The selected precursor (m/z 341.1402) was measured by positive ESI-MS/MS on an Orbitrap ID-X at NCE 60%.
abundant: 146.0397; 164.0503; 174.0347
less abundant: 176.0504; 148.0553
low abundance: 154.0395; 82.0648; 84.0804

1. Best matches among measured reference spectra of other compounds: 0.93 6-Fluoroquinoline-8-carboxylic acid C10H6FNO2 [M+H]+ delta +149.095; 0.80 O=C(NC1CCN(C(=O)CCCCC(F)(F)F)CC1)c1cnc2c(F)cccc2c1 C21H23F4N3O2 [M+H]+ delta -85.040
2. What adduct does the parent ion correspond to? [M+H]+
3. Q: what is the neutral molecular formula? C18H17FN4O2
4. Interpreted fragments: 176.0504 C10H7FNO+; 174.0347 C10H5FNO+; 148.0553 C9H7FN+; 146.0397 C9H5FN+
5. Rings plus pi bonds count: 12
6. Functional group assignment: amide, benzene ring, pyridine, piperidine, aryl fluoride
7. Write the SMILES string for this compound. Cc1nc(C2CCCCN2C(=O)c2cnc3ccc(F)cc3c2)no1
